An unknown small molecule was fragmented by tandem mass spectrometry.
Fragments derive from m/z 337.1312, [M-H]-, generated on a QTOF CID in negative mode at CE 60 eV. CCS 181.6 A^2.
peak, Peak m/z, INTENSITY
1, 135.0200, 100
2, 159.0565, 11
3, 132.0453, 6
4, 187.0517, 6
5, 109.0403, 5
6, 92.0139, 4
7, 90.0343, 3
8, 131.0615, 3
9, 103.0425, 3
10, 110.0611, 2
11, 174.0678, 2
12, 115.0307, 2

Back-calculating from [M-H]-, 337.1312 + 1.0073 yields a neutral mass of 338.1385 Da.
Even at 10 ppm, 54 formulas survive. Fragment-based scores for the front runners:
C11H18N10OS -0.3 ppm, 100%
C15H19FN4O4 -1.6 ppm, 100%
C18H18N4O3 +1.7 ppm, 100%
C16H23N2O4P -3.2 ppm, 100%
C17H23ClN2O3 -3.7 ppm, 100%
Equal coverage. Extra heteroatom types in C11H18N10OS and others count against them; C18H18N4O3 stands (+1.7 ppm, RDBE 12).
Fragment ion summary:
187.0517 C10H7N2O2-, loss of C8H10N2O
159.0565 C9H7N2O-, loss of C9H10N2O2
135.0200 C6H3N2O2-, loss of C12H14N2O
109.0403 C5H5N2O-, loss of C13H12N2O2
92.0139 C5H2NO-, loss of C13H15N3O2
Bond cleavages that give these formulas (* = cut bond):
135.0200 *C(=O)Nc1ncccc1O
109.0403 *Nc1ncccc1O
92.0139 *c1ncccc1O
Structure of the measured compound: 6-cyclopropyl-N-(3-hydroxypyridin-2-yl)-3-(propan-2-yl)-[1,2]oxazolo[5,4-b]pyridine-4-carboxamide, C18H18N4O3, CC(C)c1noc2nc(C3CC3)cc(C(=O)Nc3ncccc3O)c12.
